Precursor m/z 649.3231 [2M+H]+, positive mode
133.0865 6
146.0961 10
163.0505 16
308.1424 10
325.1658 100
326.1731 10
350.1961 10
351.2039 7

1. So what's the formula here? C18H20N4O2
2. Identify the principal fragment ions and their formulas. 325.1658 C18H21N4O2+, 163.0505 C8H7N2O2+, 146.0961 C10H12N+
3. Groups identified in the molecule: amide, secondary amine, benzene ring, pyridine
4. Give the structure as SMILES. CNC(=O)c1ccc(C(=O)NCC2NCCc3ccccc32)cn1
5. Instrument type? Bruker timsTOF Pro 2
6. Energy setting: 20/40/60 eV combined
7. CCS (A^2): 252.3
